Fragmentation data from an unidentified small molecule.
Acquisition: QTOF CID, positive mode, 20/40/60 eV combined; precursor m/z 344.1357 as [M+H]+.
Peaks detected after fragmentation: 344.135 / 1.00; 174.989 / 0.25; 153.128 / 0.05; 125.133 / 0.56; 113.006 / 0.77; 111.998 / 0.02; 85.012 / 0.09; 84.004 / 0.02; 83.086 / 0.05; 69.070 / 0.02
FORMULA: C16H25NO3S2
GROUPS: amide; thiophene
SMILES: CC1CCC(C)(C(=O)NCc2ccc(S(C)(=O)=O)s2)C1(C)C
